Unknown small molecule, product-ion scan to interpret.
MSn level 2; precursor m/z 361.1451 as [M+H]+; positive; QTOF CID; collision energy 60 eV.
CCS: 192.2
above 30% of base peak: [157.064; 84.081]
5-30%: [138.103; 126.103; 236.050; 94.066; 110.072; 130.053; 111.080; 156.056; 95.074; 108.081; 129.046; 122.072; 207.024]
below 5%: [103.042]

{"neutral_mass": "360.1368", "precursor_ion": "C16H21N6O2S+", "fragments": "236.050 C10H10N3O2S+; 138.103 C7H12N3+; 130.053 C8H6N2+; 126.103 C6H12N3+; 110.072 C5H8N3+", "formula": "C16H20N6O2S", "rdbe": "10", "smiles": "CC(C)c1nnc(CNc2ncnc3ccc(S(C)(=O)=O)cc23)n1C"}
